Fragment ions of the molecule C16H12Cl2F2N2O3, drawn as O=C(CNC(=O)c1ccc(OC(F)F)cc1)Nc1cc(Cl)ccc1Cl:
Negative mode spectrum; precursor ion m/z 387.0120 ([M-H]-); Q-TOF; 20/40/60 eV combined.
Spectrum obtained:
mass_to_charge: [114.0356, 123.9962, 159.9728, 182.0426, 198.0369, 226.0319, 387.0123]
RelativeIntensity: [6, 4, 100, 15, 3, 75, 58]
